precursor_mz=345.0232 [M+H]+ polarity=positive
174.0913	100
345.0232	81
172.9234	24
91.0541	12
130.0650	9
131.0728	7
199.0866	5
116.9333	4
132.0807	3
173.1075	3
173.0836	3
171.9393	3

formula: C16H13BrN2O2
fragments: 199.0866 C12H11N2O+; 172.9234 C5H2BrO2+; 116.9333 C3H2Br+
smiles: Cc1ccc2nc(C)cc(NC(=O)c3ccc(Br)o3)c2c1
name: 5-bromo-N-(2,6-dimethylquinolin-4-yl)furan-2-carboxamide
instrument: Orbitrap ID-X, MSn scans merged into one pseudo-MS2
collision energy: stepped or merged NCE 20/40/45/60
